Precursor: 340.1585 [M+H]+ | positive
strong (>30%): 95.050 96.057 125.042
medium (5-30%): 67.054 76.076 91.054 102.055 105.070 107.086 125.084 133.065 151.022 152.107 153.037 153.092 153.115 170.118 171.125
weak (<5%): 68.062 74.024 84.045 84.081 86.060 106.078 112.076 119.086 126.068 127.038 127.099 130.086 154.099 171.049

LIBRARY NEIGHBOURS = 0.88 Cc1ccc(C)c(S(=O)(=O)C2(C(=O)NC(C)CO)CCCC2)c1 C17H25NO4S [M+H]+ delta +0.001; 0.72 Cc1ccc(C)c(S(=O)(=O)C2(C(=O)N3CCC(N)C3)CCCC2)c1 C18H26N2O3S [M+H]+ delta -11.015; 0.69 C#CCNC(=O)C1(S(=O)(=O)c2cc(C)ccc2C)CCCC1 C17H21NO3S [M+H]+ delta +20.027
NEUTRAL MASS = 339.1504
FORMULA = C17H25NO4S
GROUPS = amide; sulfone; alcohol; benzene ring
SMILES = c1c(C)ccc(C)c1S(=O)(=O)C1(C(=O)NCCCO)CCCC1
INSTRUMENT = Bruker timsTOF Pro 2
COLLISION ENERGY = 40 eV
CCS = 175.5
